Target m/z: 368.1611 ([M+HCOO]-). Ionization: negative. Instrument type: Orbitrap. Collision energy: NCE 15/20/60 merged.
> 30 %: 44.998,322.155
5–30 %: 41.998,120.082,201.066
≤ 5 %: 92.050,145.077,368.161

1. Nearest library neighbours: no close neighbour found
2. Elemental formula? C19H21N3O2
3. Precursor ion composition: C20H22N3O4-
4. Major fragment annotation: 322.155 C19H20N3O2-, 201.066 C11H9N2O2-, 120.082 C8H10N-, 41.998 CNO-
5. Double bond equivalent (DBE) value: 11
6. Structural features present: lactam; urea; benzene ring
7. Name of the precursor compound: 1-(3,5-DIMETHYLPHENYL)-3-(2-OXO-1-PHENYLPYRROLIDIN-3-YL)UREA
8. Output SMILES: Cc1cc(C)cc(NC(=O)NC2CCN(c3ccccc3)C2=O)c1
